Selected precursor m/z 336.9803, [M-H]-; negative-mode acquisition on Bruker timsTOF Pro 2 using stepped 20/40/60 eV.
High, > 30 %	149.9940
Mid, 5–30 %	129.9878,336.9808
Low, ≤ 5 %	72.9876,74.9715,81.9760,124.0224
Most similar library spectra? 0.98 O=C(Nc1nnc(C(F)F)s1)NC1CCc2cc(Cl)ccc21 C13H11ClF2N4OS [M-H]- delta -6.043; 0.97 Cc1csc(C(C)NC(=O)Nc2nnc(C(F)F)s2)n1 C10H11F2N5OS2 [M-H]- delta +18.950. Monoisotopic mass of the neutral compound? 337.9874. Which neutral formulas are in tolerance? C10H9ClF2N4OS2 (+0.4 ppm), C10H9ClFN2O6P (+1.5 ppm), C15H3ClF4N2O (+1.7 ppm), C11H10ClF2N2O2PS (+5.5 ppm); 113 CHNOPSFCl formulas within 10 ppm. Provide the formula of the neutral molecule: C10H9ClF2N4OS2. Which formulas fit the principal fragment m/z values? 149.9940 C3H2F2N3S-. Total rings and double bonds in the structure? 7. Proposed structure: CC(NC(=O)Nc1nnc(C(F)F)s1)c1ccc(Cl)s1.
